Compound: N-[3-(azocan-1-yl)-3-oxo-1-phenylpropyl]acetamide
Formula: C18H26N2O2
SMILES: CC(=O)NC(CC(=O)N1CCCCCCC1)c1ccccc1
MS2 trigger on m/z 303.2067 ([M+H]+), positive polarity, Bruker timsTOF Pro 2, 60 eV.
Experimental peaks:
77.039 15 C6H5+
79.055 21 C6H7+
84.081 3 C5H10N+
95.086 2 C7H11+
103.055 73 C8H7+
106.066 100 C7H8N+
112.113 8 C7H14N+
114.128 6 C7H16N+
131.050 29 C9H7O+
156.139 2 C9H18NO+
